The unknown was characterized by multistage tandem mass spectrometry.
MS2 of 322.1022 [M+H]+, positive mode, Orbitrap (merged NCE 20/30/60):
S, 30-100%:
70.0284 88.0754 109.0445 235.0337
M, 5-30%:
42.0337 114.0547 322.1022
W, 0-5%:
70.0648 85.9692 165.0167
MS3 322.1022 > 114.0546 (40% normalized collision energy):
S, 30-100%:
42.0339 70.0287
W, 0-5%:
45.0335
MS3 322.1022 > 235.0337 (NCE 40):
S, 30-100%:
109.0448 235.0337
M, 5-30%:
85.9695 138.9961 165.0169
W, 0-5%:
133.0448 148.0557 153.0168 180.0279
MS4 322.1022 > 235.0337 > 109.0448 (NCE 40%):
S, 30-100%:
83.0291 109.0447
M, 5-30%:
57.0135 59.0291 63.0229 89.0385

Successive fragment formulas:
C15H17FN3O2S+ -(C10H9FN2S)-> C5H8NO2+
C15H17FN3O2S+ -(C4H9NO)-> C11H8FN2OS+ -(C4H2N2OS)-> C7H6F+
formula: C15H16FN3O2S
smiles: O=C(Nc1ncc(Cc2cccc(F)c2)s1)N1CCOCC1
